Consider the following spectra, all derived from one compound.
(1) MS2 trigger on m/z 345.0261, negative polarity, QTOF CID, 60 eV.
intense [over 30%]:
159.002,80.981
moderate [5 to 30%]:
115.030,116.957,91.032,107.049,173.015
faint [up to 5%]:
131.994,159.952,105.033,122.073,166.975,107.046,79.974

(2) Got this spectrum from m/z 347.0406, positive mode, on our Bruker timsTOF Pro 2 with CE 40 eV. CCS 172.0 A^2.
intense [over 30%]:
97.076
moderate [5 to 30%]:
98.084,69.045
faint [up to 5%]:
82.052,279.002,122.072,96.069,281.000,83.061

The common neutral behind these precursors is 346.0334 from 345.0261 as [M-H]-, 346.0333 from 347.0406 as [M+H]+.
formula	C12H15ClN4O2S2
fragments	from the [M+H]+ precursor, 279.002 C9H12ClN2O2S2+, 98.084 C5H10N2+, 97.076 C5H9N2+, 82.052 C4H6N2+, 69.045 C3H5N2+
smiles	c1(Cl)ccc(S(=O)(=O)N2CCN(C)C(c3ncc[nH]3)C2)s1
name	4-[(5-chlorothiophen-2-yl)sulfonyl]-2-(1H-imidazol-2-yl)-1-methylpiperazine
